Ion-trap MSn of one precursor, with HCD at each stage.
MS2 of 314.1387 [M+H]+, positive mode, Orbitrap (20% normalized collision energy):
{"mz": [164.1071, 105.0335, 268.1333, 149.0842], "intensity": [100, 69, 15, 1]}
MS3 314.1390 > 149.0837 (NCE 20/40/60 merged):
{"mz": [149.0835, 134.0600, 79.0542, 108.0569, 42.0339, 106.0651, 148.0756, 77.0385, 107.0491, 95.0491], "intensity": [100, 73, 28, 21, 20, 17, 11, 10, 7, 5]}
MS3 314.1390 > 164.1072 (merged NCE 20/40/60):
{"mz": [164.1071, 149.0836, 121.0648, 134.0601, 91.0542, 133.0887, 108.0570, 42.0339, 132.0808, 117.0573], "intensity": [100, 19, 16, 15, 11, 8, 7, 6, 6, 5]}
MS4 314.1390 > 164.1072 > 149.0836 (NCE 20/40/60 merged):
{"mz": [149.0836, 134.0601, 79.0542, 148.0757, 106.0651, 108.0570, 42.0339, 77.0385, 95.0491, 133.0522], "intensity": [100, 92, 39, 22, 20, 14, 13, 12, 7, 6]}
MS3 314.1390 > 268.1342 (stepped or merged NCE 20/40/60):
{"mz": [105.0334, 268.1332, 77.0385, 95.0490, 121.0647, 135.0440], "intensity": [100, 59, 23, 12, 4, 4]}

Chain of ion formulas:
C18H20NO4+ -(C9H9O3)-> C9H11NO+
C18H20NO4+ -(C8H6O3)-> C10H14NO+ -(CH3)-> C9H11NO+
C18H20NO4+ -(CH2O2)-> C17H18NO2+
Chemical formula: C18H19NO4. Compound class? Carboxylic acids and derivatives / Amino acids, peptides, and analogues. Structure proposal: COc1ccccc1CC(C(=O)O)N(C)C(=O)c1ccccc1.
